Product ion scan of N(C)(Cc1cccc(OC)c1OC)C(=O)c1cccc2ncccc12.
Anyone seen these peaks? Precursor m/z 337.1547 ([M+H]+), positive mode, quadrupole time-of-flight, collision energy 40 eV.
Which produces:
<77.0385, 3> <91.0545, 8> <93.0704, 2> <121.0654, 3> <123.0799, 3> <129.0579, 44> <135.0445, 14> <136.0525, 100> <148.0762, 2> <151.0761, 7> <158.0605, 98> <166.0870, 4> <185.0709, 3> <187.0872, 5>
Collision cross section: 174.1
